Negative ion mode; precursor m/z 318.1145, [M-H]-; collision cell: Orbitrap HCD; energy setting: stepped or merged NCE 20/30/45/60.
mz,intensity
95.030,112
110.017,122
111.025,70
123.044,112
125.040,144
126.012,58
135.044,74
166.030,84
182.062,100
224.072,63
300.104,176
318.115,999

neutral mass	319.1220
precursor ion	C17H17FNO4-
fragments	300.104 C17H15FNO3-; 135.044 C8H7O2-; 123.044 C7H7O2-; 95.030 C6H4F-
neutral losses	H2O (water) to 300.104
formula	C17H18FNO4
groups	amide; alcohol; methoxy; benzene ring; furan; aryl fluoride
smiles	C1CCc2occc2C1(O)CNC(=O)c1ccc(OC)c(F)c1
